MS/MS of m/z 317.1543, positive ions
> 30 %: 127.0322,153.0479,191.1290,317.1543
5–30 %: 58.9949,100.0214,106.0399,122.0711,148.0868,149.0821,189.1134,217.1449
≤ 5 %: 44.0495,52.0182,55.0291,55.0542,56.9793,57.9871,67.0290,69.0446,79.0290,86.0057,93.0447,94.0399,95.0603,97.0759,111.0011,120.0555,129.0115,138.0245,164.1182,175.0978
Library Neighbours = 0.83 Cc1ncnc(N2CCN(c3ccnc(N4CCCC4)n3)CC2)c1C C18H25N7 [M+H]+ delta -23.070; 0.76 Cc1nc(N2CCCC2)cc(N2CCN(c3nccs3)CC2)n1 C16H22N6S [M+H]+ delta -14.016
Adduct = [M+H]+
Formula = C15H20N6S
Fragments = 191.1290 C10H15N4+; 153.0479 C7H9N2S+; 127.0322 C5H7N2S+
Rdbe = 9
Smiles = C1CCN(c2nccc(N3CCN(c4nccs4)CC3)n2)C1
Instrument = Orbitrap ID-X, MSn scans merged into one pseudo-MS2
Collision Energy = stepped or merged NCE 20/40/60
